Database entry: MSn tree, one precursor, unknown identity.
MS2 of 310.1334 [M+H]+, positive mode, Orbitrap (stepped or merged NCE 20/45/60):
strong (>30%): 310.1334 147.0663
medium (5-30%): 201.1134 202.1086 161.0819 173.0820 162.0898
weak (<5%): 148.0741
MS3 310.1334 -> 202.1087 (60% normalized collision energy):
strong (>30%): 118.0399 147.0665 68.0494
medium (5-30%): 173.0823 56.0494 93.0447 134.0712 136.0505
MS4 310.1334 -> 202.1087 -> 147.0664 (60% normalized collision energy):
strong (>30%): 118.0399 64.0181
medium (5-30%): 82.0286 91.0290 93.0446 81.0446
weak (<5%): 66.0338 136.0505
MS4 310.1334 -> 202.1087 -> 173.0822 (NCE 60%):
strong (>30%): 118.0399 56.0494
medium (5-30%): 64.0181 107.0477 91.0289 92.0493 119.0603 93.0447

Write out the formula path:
C13H20N5O2S+ -(C3H8O2S)-> C10H12N5+ -(C3H5N)-> C7H7N4+
C13H20N5O2S+ -(C3H8O2S)-> C10H12N5+ -(CH3N)-> C9H9N4+
Which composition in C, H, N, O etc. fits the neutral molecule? C13H19N5O2S. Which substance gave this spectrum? N-methyl-N-(1-{7H-pyrrolo[2,3-d]pyrimidin-4-yl}piperidin-4-yl)methanesulfonamide. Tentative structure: CN(C1CCN(c2ncnc3[nH]ccc23)CC1)S(C)(=O)=O.
